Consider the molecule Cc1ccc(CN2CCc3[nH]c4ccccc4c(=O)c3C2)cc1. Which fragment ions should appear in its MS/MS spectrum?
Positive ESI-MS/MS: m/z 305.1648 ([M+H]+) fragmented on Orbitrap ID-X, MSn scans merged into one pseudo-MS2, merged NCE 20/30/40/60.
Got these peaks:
105.070 100 C8H9+
199.086 39 C12H11N2O+
172.076 34 C11H10NO+
305.165 23 C20H21N2O+
134.096 20 C9H12N+
79.054 19 C6H7+
95.049 17
51.023 17 C4H3+
201.102 14 C12H13N2O+
77.038 13 C6H5+
144.081 13 C10H10N+
103.054 10 C8H7+
143.073 5 C10H9N+
53.039 5 C4H5+
154.065 4 C11H8N+
65.038 4
